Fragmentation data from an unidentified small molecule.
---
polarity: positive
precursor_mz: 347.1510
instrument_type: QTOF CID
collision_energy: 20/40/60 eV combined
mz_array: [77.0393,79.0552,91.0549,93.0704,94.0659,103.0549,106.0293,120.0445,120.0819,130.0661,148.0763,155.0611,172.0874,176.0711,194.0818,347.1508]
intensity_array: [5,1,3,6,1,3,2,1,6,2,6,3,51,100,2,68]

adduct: [M+H]+
formula: C20H18N4O2
smiles: O=C(Nc1ccc(-c2ccccc2)nn1)c1cc2c([nH]c1=O)CCCC2
